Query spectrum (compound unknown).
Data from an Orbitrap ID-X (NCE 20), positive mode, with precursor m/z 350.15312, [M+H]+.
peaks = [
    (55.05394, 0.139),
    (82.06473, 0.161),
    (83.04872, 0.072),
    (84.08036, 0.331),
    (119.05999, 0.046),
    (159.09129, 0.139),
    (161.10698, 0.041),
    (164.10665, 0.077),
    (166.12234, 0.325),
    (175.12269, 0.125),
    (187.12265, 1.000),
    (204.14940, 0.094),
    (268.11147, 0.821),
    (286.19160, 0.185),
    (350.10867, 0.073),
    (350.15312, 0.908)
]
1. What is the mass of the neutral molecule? 349.1460
2. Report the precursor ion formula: C17H24N3O3S+
3. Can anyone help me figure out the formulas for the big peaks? 286.19160 C17H24N3O+, 268.11147 C12H18N3O2S+, 187.12265 C12H15N2+, 166.12234 C10H16NO+, 84.08036 C5H10N+
4. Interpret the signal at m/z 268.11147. C12H18N3O2S+
5. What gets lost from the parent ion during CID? O2S (sulfur dioxide) to 286.19160
6. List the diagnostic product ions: 84.08036 = tetrahydropyridinium (piperidine type)
7. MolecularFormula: C17H23N3O3S
8. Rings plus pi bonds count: 8
9. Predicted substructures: amide, aniline nitrogen, sulfonamide, benzene ring, piperidine
10. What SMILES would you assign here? CN1c2ccccc2N(C2CCN(C(=O)C3CCC3)CC2)S1(=O)=O
